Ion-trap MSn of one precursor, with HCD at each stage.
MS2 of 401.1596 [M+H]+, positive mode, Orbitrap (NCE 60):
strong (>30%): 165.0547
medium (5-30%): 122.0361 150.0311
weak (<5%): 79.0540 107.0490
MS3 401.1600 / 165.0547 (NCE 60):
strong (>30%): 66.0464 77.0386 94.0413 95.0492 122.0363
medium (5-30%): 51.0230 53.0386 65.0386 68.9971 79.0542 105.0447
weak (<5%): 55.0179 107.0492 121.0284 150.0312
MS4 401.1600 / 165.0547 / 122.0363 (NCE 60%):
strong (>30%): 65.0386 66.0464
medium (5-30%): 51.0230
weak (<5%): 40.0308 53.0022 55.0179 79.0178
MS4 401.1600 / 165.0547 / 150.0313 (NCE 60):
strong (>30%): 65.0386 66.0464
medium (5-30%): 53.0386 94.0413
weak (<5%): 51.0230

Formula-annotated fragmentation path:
C22H25O7+, minus C13H16O4 gives C9H9O3+, minus C2H3O gives C7H6O2+
C22H25O7+, minus C13H16O4 gives C9H9O3+, minus CH3 gives C8H6O3+
formula: C22H24O7
smiles: CC=CC1=CC2=C(CO1)C(=O)C(C)(OC(=O)c1c(C)cc(O)cc1OC)C(O)C2
name: Kasanosin C
